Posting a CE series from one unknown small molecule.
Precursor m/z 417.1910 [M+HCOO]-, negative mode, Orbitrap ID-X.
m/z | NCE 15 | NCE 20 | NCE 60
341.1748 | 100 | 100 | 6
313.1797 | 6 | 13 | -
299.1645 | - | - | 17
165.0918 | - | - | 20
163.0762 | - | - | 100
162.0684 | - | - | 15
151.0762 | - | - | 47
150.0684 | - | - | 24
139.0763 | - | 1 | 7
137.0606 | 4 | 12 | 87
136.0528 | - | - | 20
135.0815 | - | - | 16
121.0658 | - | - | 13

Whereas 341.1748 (C21H25O4-) is the most intense fragment under gentle conditions, 163.0762 (C10H11O2-) prevails under harsh ones.
Interpreted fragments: 341.1748 C21H25O4-; 313.1797 C20H25O3-; 299.1645 C19H23O3-; 165.0918 C10H13O2-; 163.0762 C10H11O2-; 162.0684 C10H10O2-; 151.0762 C9H11O2-; 150.0684 C9H10O2-
What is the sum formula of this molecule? C22H28O5
To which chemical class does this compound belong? Hydroxysteroids
Enter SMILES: CC1CC2C3CCC4=CC(=O)C=CC4(C)C3C(=O)CC2(C)C1(O)C(=O)CO
Record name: meprednisone
